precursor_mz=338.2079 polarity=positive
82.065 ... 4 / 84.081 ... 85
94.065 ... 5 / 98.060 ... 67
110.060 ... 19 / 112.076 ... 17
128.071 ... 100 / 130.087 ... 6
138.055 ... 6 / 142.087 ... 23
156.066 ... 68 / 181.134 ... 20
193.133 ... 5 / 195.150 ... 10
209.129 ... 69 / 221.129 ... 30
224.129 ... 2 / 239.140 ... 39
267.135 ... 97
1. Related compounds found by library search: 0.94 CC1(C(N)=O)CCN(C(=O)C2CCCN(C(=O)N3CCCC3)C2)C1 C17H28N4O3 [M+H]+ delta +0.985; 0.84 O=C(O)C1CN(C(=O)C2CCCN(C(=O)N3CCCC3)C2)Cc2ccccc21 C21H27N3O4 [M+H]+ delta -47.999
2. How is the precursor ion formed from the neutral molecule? [M+H]+
3. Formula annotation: C17H27N3O4
4. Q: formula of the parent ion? C17H28N3O4+
5. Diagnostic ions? 84.081 = tetrahydropyridinium (piperidine type)
6. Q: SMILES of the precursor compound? CC1(C(=O)O)CCN(C(=O)C2CCCN(C(=O)N3CCCC3)C2)C1
7. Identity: 3-methyl-1-[1-(pyrrolidine-1-carbonyl)piperidine-3-carbonyl]pyrrolidine-3-carboxylic acid
8. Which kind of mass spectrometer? Bruker timsTOF Pro 2
9. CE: 40 eV
10. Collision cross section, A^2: 181.8
